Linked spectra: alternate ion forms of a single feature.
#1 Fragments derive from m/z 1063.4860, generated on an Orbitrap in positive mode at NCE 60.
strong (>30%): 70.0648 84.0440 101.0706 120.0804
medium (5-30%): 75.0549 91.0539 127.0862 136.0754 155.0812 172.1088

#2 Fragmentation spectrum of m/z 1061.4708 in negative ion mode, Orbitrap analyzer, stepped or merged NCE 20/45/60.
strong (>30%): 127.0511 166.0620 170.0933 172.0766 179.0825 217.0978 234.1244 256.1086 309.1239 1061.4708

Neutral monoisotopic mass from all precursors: 1062.4787 from 1063.4860 as [M+H]+, 1062.4781 from 1061.4708 as [M-H]-.
Question: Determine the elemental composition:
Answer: C54H66N10O13
Question: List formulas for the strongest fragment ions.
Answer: from the [M-H]- precursor, 217.0978 C12H13N2O2-; 179.0825 C9H11N2O2-
Question: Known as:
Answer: chemerin C-terminal peptide
Question: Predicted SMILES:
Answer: N(C(=O)CNC(=O)C1CCCN1C(=O)C(Cc1ccccc1)NC(=O)C(N)Cc1ccc(O)cc1)C(CCC(N)=O)C(=O)NC(Cc1ccccc1)C(=O)NC(C)C(=O)NC(Cc1ccccc1)C(=O)NC(CO)C(=O)O
